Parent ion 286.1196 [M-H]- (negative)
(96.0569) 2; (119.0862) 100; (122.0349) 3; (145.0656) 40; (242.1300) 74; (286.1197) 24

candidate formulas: C15H17N3O3 (-0.4 ppm), C8H17N9OS (-2.8 ppm), C10H17F4N3O2 (+4.1 ppm); 27 CHNOPSFCl formulas within 10 ppm
formula: C15H17N3O3
fragments: 242.1300 C14H16N3O-, 145.0656 C10H9O-, 119.0862 C9H11-
neutral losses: CO2 (carbon dioxide) to 242.1300
groups: carboxylic acid; amide; benzene ring; pyrazole
name: 2-{4-[2-(3,5-dimethylphenyl)acetamido]-1H-pyrazol-1-yl}acetic acid
smiles: Cc1cc(C)cc(CC(=O)Nc2cnn(CC(=O)O)c2)c1
instrument: Bruker timsTOF Pro 2
collision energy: 20 eV
ccs: 169.2
